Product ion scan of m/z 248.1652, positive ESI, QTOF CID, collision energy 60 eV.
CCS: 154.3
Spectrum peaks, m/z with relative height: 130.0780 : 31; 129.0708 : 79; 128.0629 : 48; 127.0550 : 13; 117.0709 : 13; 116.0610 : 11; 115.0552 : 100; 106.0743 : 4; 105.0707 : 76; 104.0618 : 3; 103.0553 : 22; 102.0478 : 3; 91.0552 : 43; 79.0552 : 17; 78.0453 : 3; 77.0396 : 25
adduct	[M+H]+
formula	C15H21NO2
smiles	C(=O)(O)CCCN1CCCC1c1ccccc1C
